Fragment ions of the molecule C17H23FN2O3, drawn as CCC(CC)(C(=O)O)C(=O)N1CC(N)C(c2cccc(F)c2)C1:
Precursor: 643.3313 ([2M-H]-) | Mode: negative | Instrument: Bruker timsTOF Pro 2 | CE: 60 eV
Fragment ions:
136.056   3; 140.108   7; 153.103   4; 155.118   100; 260.146   19
Ion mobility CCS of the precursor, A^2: 248.0
